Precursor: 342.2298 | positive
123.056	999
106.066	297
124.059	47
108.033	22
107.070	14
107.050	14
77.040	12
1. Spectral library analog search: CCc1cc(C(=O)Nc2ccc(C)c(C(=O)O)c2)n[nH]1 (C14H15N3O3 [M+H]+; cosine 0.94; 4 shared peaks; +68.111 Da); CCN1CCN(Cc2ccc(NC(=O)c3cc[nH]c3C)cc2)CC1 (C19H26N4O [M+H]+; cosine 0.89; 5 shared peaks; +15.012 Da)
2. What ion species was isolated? [M+H]+
3. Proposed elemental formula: C19H27N5O
4. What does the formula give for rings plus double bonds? 9
5. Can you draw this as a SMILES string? CCc1cc(C(=O)Nc2ccc(CN3CCN(CC)CC3)cc2)[nH]n1
6. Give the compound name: 3-ethyl-N-{4-[(4-ethylpiperazin-1-yl)methyl]phenyl}-1H-pyrazole-5-carboxamide
7. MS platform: Bruker timsTOF Pro 2
8. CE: 60 eV
9. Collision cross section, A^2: 197.8
